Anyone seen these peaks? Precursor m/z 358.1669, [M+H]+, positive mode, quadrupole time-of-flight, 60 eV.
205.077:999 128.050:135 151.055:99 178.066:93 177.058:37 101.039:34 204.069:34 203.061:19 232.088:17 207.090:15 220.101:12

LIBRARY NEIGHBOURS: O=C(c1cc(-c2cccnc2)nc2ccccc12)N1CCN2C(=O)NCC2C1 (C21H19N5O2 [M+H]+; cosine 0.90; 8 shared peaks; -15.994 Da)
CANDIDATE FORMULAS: C21H19N5O (+1.9 ppm), C13H23N7O3S (+3.7 ppm), C18H29ClNO2P (-7.9 ppm); 53 CHNOPSFCl formulas within 10 ppm
FORMULA: C21H19N5O
FRAGMENTS: 205.077 C14H9N2+; 204.069 C14H8N2+; 128.050 C9H6N+
RDBE: 15
SMILES: CC(Cn1cccn1)NC(=O)c1cc(-c2cccnc2)nc2ccccc12
